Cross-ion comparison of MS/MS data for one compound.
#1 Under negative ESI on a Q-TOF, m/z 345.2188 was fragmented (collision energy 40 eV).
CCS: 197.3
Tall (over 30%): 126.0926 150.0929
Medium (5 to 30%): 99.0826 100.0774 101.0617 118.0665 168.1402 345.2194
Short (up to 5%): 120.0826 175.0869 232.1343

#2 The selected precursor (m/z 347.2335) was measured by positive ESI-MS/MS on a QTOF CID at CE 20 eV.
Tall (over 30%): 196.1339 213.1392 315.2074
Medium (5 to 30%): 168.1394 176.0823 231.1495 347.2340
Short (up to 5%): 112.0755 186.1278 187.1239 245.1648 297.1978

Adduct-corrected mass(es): 346.2261 from 345.2188 as [M-H]-; 346.2262 from 347.2335 as [M+H]+.
FORMULA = C20H30N2O3
FRAGMENTS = from the [M+H]+ precursor, 315.2074 C19H27N2O2+, 213.1392 C14H17N2+, 196.1339 C11H18NO2+, 176.0823 C11H12O2+, 168.1394 C10H18NO+
SMILES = COC(C)c1cccc(NC(=O)C2CCCN(C(=O)C(C)(C)C)C2)c1
NAME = 1-(2,2-dimethylpropanoyl)-N-[3-(1-methoxyethyl)phenyl]piperidine-3-carboxamide
